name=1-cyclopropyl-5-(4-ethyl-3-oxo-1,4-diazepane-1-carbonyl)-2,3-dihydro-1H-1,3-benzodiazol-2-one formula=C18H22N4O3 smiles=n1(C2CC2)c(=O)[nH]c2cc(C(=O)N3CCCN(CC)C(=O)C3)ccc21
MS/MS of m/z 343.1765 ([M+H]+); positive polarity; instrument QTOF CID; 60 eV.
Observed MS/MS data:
ions = [(201.0667, 68, "C11H9N2O2+"), (173.0718, 100, "C10H9N2O+"), (161.0352, 61, "C8H5N2O2+"), (158.0483, 25, "C9H6N2O+"), (145.0766, 31, "C9H9N2+"), (133.0398, 59, "C7H5N2O+"), (131.0686, 37), (130.0656, 42), (130.0532, 54, "C8H6N2+"), (118.0655, 29), (105.0453, 27, "C6H5N2+"), (103.0543, 22)]
CCS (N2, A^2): 185.1
